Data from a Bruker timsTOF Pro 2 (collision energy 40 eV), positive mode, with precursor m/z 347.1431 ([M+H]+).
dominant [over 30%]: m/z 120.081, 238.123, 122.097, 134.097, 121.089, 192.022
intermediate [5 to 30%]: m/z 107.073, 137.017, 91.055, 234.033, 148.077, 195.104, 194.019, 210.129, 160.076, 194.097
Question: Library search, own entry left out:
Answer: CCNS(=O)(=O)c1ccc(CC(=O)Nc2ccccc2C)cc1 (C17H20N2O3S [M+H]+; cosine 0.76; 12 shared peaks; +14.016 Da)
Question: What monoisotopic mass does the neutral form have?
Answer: 346.1351
Question: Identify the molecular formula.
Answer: C18H22N2O3S
Question: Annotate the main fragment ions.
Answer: 238.123 C16H16NO+, 148.077 C9H10NO+, 134.097 C9H12N+, 122.097 C8H12N+, 121.089 C8H11N+, 120.081 C8H10N+, 107.073 C7H9N+, 91.055 C7H7+
Question: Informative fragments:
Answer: 91.055 = benzyl/tropylium
Question: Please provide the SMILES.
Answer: CCNS(=O)(=O)c1ccc(CC(=O)N(C)c2ccc(C)cc2)cc1
